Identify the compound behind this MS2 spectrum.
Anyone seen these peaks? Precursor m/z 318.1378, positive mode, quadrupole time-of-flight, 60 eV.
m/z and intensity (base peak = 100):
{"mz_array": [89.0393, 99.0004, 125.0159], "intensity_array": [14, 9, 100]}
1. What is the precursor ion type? [M+H]+
2. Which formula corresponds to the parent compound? C17H20ClN3O
3. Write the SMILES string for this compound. CN(C)CCN(Cc1ccc(Cl)cc1)C(=O)c1ccncc1
4. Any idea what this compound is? N-[(4-chlorophenyl)methyl]-N-[2-(dimethylamino)ethyl]pyridine-4-carboxamide
